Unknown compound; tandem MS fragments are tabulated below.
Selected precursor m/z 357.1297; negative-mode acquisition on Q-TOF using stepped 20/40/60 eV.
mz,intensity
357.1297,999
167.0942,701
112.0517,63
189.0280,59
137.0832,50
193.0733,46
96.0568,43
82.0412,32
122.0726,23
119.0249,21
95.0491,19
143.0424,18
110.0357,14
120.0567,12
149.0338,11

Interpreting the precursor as [M-H]- gives M = 357.1297 + 1.0073, i.e. 358.1370 Da.
91 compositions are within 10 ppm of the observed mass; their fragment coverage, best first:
C15H21F2N4O2P -0.1 ppm, 100%
C14H17F3N6O2 +1.3 ppm, 100%
C10H19N10O3P -2.6 ppm, 100%
C9H18ClF3N10 +3.7 ppm, 100%
C16H26N2O3S2 -4.2 ppm, 100%
Spectrum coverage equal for C14H17F3N6O2 and C10H19N10O3P. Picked C14H17F3N6O2, +1.3 ppm, RDBE 8.
Observed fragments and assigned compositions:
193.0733 C8H9N4O2-, loss of C6H7F3N2
189.0280 C7H4F3N2O-, loss of C7H12N4O
167.0942 C7H11N4O-, loss of C7H5F3N2O
137.0832 C6H9N4-, loss of C8H7F3N2O2
112.0517 C4H6N3O-, loss of C10H10F3N3O
96.0568 C4H6N3-, loss of C10H10F3N3O2
82.0412 C3H4N3-, loss of C11H12F3N3O2
Annotation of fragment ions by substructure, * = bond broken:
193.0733 *C(=O)NC1CCOC1c1nc(C)n[nH]1
189.0280 *C(=O)Cn1nc(C(F)(F)F)cc1C
167.0942 *NC1CCOC1c1nc(C)n[nH]1
112.0517 *OC(*)c1nc(C)n[nH]1
Final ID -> Cc1n[nH]c(C2OCCC2NC(=O)Cn2nc(C(F)(F)F)cc2C)n1 | C14H17F3N6O2
